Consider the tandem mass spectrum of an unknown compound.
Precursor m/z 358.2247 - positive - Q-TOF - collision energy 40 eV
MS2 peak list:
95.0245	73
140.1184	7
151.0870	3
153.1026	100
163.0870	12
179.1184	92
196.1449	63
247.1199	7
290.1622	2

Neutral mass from [M+H]+: 358.2247 - 1.0073 = 357.2174 Da.
Of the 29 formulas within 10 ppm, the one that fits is C19H27N5O2 (+2.7 ppm, RDBE 9).
The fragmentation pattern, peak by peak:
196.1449 C10H18N3O+, loss of C9H10N2O
179.1184 C10H15N2O+, loss of C9H13N3O
163.0870 C9H11N2O+, loss of C10H17N3O
153.1026 C8H13N2O+, loss of C11H15N3O
151.0870 C8H11N2O+, loss of C11H17N3O
140.1184 C7H14N3+, loss of C12H14N2O2
95.0245 C4H3N2O+, loss of C15H25N3O
The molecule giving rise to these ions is CCc1nnc(C2CCCN(C(=O)c3ccnn3C3CCCC3)C2C)o1 (C19H27N5O2).
